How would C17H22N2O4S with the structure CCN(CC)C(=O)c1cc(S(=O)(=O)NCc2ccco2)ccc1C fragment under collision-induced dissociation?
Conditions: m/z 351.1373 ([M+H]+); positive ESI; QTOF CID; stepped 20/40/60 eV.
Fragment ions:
<351.1378, 43>
<283.1116, 55>
<278.0485, 6>
<206.1184, 23>
<191.1301, 10>
<190.1231, 17>
<175.0995, 11>
<171.0259, 8>
<162.0919, 5>
<144.0815, 5>
<119.0494, 9>
<117.0338, 5>
<96.0445, 6>
<91.0545, 8>
<89.0387, 10>
<81.0336, 100>
<69.0335, 6>
